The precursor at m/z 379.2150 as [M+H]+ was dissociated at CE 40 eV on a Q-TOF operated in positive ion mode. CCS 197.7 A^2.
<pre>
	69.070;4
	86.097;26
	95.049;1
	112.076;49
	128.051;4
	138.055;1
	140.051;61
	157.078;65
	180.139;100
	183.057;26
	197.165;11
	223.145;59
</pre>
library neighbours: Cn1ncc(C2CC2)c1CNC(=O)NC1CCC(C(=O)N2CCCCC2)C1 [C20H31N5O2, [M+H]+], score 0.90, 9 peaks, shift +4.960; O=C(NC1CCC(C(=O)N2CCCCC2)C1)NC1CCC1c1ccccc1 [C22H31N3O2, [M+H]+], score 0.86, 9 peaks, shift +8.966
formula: C19H27FN4O3
precursor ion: C19H28FN4O3+
groups: amide; methoxy; urea; pyridine; piperidine; aryl fluoride
smiles: N(C(=O)NCc1nccc(OC)c1F)C1CCC(C(=O)N2CCCCC2)C1
name: 1-[(3-fluoro-4-methoxypyridin-2-yl)methyl]-3-[(1S,3R)-3-(piperidine-1-carbonyl)cyclopentyl]urea
